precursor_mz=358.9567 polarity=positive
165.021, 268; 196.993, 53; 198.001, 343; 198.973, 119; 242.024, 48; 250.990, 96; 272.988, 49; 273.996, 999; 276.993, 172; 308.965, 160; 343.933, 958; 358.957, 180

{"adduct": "[M+H]+", "formula": "C14H9Cl3N2OS", "fragments": "343.933 C13H7Cl3N2OS+, 308.965 C13H7Cl2N2OS+, 276.993 C13H7Cl2N2O+, 273.996 C13H7ClN2OS+, 272.988 C13H6ClN2OS+, 242.024 C13H7ClN2O+, 198.973 C7H4ClN2OS+, 196.993 C8H6ClN2S+", "class": "Organooxygen compounds / Ethers", "groups": "thioether, benzene ring, imidazole, aryl chloride", "smiles": "CSc1nc2cc(Oc3cccc(Cl)c3Cl)c(Cl)cc2[nH]1", "name": "Triclabendazole", "instrument": "Orbitrap ID-X", "collision_energy": "NCE 45"}
